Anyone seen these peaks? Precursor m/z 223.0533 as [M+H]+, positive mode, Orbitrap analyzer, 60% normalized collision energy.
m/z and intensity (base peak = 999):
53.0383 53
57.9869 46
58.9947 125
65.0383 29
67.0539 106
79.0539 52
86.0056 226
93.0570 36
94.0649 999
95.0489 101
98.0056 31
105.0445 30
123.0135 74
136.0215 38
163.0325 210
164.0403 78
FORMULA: C10H10N2O2S
SMILES: OC(=O)c1cc(C)n(-c2nccs2)c1C
NAME: 2,5-dimethyl-1-(1,3-thiazol-2-yl)-1H-pyrrole-3-carboxylic acid
